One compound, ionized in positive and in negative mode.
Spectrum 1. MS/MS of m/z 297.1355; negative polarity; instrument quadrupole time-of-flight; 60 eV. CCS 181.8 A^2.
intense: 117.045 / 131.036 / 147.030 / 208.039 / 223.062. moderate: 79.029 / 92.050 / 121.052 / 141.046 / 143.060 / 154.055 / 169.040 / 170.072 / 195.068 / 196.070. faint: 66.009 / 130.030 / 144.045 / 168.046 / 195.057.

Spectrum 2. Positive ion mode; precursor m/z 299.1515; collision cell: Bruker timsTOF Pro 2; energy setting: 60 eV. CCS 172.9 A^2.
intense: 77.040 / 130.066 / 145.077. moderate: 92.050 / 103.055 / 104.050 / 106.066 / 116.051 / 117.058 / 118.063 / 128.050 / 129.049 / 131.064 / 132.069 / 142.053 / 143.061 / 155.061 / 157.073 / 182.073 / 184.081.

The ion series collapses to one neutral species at 298.1428 from 297.1355 as [M-H]-, 298.1442 from 299.1515 as [M+H]+.
{"formula": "C16H18N4O2", "fragments": "from the [M+H]+ precursor, 182.073 C11H8N3+, 155.061 C10H7N2+, 77.040 C6H5+", "smiles": "Cc1c(C#N)nn(-c2ccccc2)c1NC(=O)COC(C)C"}
